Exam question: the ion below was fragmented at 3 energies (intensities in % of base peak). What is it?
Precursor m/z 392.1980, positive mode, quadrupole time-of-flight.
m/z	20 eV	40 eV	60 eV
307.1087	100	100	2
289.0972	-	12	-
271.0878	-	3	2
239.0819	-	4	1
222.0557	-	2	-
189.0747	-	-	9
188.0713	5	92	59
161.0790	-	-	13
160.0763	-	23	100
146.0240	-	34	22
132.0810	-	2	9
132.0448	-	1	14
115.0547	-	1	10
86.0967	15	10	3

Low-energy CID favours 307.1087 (C18H15N2O3+), whereas high-energy CID favours 160.0763 (C10H10NO+).
What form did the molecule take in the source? [M+H]+
Assign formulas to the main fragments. 307.1087 C18H15N2O3+; 289.0972 C18H13N2O2+; 188.0713 C11H10NO2+; 160.0763 C10H10NO+; 146.0240 C8H4NO2+; 132.0448 C8H6NO+; 86.0967 C5H12N+
Which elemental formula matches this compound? C23H25N3O3
Identify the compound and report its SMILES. O=C(Nc1ccccc1C(=O)NC1CCCC1)c1cccc(N2CCCC2=O)c1
